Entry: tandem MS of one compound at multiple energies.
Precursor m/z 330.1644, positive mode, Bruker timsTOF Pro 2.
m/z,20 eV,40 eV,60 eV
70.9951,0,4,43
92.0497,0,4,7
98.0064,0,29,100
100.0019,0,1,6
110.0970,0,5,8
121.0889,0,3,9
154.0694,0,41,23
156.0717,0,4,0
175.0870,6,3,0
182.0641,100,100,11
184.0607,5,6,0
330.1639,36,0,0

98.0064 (C4H4NS+) becomes the base peak at high energy, while 182.0641 (C9H12NOS+) holds that role at low energy.
{"adduct": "[M+H]+", "fragments": "182.0641 C9H12NOS+; 154.0694 C8H12NS+; 98.0064 C4H4NS+", "formula": "C18H23N3OS", "smiles": "Cc1nc(C(C)(C)C)sc1C(=O)N(Cc1ccccn1)C1CC1", "name": "2-tert-butyl-N-cyclopropyl-4-methyl-N-[(pyridin-2-yl)methyl]-1,3-thiazole-5-carboxamide"}
